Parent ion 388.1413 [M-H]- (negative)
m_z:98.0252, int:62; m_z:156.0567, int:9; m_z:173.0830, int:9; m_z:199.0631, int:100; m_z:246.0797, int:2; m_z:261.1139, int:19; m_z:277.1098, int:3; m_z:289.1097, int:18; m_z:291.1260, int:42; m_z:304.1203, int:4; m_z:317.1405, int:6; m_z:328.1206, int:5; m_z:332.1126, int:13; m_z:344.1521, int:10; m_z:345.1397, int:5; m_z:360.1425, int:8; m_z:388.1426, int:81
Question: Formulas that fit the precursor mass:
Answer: C21H19N5O3 (-0.5 ppm), C11H28N5O6PS (-3.1 ppm), C10H25ClFN9O2S (-9.9 ppm); 105 CHNOPSFCl formulas within 10 ppm
Question: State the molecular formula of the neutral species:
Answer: C21H19N5O3
Question: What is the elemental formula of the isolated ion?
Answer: C21H18N5O3-
Question: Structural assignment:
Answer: Cc1nc(-c2cccc(NC(=O)c3ccc(CN4C(=O)CCC4=O)cc3)c2)n[nH]1
Question: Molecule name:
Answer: 4-[(2,5-dioxopyrrolidin-1-yl)methyl]-N-[3-(5-methyl-1H-1,2,4-triazol-3-yl)phenyl]benzamide
Question: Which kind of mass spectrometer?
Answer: Bruker timsTOF Pro 2
Question: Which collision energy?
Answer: 40 eV
Question: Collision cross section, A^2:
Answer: 184.8
